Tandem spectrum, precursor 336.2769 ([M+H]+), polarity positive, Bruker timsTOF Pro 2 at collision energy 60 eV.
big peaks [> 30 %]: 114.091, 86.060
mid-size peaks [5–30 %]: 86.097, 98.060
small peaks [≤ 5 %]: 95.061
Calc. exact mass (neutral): 335.2685. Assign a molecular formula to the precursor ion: C18H34N5O+. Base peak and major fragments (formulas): 114.091 C6H12NO+, 98.060 C5H8NO+, 95.061 C5H7N2+, 86.097 C5H12N+, 86.060 C4H8NO+. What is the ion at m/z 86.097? C5H12N+. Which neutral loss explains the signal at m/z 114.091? C12H22N4. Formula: C18H33N5O. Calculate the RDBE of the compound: 5. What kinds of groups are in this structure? amide; tertiary amine; piperidine; imidazole. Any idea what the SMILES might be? CCN(C)C(=O)CCN(C)CC1CCCN(C)C1c1cncn1C.
